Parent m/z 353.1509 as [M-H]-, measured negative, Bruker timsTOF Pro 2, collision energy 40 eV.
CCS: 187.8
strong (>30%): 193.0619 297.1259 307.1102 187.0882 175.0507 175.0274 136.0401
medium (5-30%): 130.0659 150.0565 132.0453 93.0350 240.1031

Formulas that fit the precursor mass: C20H22N2O4 (+0.6 ppm), C18H27O5P (-4.0 ppm), C18H21F3N2O2 (+7.5 ppm); 66 CHNOPSFCl formulas within 10 ppm
What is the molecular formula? C20H22N2O4
Identify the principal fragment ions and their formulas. 307.1102 C18H15N2O3-, 297.1259 C17H17N2O3-, 193.0619 C9H9N2O3-, 187.0882 C11H11N2O-, 175.0507 C9H7N2O2-, 175.0274 C9H5NO3-, 136.0401 C7H6NO2-, 130.0659 C9H8N-
What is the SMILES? CCOc1ccccc1C(=O)NCC(=O)NC1c2ccccc2CC1O
Assigned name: 2-[(2-ethoxyphenyl)formamido]-N-(2-hydroxy-2,3-dihydro-1H-inden-1-yl)acetamide
